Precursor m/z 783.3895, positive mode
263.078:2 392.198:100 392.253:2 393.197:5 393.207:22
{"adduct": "[2M+H]+", "formula": "C23H25N3O3", "precursor_ion": "C46H51N6O6+", "instrument": "Bruker timsTOF Pro 2", "collision_energy": "20/40/60 eV combined", "ccs": "288.6"}
